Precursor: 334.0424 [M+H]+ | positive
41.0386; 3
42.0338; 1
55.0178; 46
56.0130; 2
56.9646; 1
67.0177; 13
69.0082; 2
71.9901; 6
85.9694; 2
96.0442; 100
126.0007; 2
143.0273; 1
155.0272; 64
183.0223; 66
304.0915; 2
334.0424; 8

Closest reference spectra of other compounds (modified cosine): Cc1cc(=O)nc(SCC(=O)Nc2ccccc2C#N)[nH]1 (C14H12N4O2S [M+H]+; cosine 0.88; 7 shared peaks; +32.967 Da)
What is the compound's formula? C13H11N5O2S2
Annotated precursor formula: C13H12N5O2S2+
What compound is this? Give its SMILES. Cc1cc(=O)nc(SCC(=O)Nc2cccc3nsnc23)[nH]1
Identity: N-(2,1,3-benzothiadiazol-4-yl)-2-[(4-hydroxy-6-methylpyrimidin-2-yl)sulfanyl]acetamide
Which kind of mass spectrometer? Orbitrap ID-X, MSn scans merged into one pseudo-MS2
Collision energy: NCE 15/20/40/60 merged
